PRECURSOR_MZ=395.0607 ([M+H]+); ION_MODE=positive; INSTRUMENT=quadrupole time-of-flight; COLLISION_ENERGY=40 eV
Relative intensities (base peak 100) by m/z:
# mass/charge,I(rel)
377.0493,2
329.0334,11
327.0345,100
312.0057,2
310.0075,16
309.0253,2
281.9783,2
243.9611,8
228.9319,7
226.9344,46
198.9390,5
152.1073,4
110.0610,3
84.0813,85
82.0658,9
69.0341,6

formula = C17H19BrN2O4
fragments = 327.0345 C13H16BrN2O3+; 226.9344 C8H4BrO3+; 84.0813 C5H10N+
groups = carboxylic acid; amide; benzene ring; piperidine; aryl bromide
smiles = O=C(O)c1cc(Br)cc(C(=O)NC2CCN(C(=O)C3CC3)CC2)c1
name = 3-bromo-5-[(1-cyclopropanecarbonylpiperidin-4-yl)carbamoyl]benzoic acid
